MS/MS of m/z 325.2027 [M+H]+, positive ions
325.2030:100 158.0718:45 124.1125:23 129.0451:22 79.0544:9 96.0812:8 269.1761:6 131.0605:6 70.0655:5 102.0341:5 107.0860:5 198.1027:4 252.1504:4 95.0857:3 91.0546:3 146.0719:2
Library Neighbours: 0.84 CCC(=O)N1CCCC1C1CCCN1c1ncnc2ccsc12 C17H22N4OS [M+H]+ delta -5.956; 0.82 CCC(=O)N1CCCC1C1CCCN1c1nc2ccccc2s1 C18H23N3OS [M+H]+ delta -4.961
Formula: C19H24N4O
Precursor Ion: C19H25N4O+
Fragments: 158.0718 C9H8N3+, 129.0451 C8H5N2+, 124.1125 C8H14N+, 96.0812 C6H10N+, 79.0544 C6H7+
Diagnostic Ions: 70.0655 = pyrrolinium (proline/pyrrolidine immonium)
Groups: amide; benzene ring; pyrrolidine
Smiles: CCC(=O)N1CCCC1C1CCCN1c1cnc2ccccc2n1
Instrument: Bruker timsTOF Pro 2
Collision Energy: stepped 20/40/60 eV
Ccs: 176.1
